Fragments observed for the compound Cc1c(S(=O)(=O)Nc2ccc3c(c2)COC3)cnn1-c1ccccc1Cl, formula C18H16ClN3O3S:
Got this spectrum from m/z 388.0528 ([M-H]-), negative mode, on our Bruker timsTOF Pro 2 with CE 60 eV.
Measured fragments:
(106.0662 6%)
(114.0345 5%)
(126.0115 5%)
(128.0375 8%)
(133.0530 6%)
(134.0608 4%)
(149.0038 19%)
(150.0114 51%)
(153.0460 5%)
(155.0606 4%)
(175.0070 9%)
(189.0230 21%)
(191.0386 100%)
(217.0770 4%)
(254.9992 4%)
Ion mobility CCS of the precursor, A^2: 191.2
